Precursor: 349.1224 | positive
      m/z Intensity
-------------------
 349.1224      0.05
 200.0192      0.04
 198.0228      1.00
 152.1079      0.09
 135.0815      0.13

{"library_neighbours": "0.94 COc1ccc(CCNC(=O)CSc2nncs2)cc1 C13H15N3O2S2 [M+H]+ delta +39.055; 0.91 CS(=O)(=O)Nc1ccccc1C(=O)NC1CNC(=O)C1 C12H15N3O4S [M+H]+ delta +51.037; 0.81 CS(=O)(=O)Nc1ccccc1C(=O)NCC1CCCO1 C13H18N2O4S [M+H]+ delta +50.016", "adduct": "[M+H]+", "formula": "C17H20N2O4S", "groups": "amide, sulfone, methoxy, benzene ring, pyridine", "smiles": "COc1ccc(CCNC(=O)C(C)S(=O)(=O)c2ccccn2)cc1", "instrument": "Bruker timsTOF Pro 2", "collision_energy": "20 eV", "ccs": "178.0"}
